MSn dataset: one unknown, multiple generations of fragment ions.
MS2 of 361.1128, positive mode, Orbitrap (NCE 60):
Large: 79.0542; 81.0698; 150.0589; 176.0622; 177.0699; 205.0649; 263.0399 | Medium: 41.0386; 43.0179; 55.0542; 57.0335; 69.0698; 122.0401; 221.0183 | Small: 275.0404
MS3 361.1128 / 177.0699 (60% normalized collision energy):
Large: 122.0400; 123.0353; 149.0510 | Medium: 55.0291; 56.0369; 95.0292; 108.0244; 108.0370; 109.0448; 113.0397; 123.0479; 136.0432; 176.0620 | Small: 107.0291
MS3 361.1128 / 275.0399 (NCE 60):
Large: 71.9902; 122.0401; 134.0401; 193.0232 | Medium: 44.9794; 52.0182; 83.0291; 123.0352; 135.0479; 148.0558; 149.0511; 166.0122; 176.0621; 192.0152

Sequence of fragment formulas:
C17H18FN4O2S+, minus C5H10O gives C12H8FN4OS+
Question: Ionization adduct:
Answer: [M+H]+
Question: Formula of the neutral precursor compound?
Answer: C17H17FN4O2S
Question: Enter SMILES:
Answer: O=c1c2nnc(SCC3CCCOC3)n2ccn1-c1ccc(F)cc1
